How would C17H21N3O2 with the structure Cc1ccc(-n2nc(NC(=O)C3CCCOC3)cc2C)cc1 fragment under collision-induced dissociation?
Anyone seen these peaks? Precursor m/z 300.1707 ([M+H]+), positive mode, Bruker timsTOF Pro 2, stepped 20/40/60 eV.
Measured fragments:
+ (0-5%): 91.0547 [C7H7+],106.0657,130.0656,132.0784,145.0782,146.0911,155.0611 [C10H7N2+],198.1037 [C12H12N3+],226.1348 [C14H16N3+]. ++ (5-30%): 131.0724,144.0807,147.0924,156.0691 [C10H8N2+],171.0920 [C11H11N2+],200.1189 [C12H14N3+],214.0982 [C12H12N3O+],252.1502 [C16H18N3+],282.1606 [C17H20N3O+]. +++ (30-100%): 188.1190 [C11H14N3+],300.1715 [C17H22N3O2+].
Collision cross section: 176.4
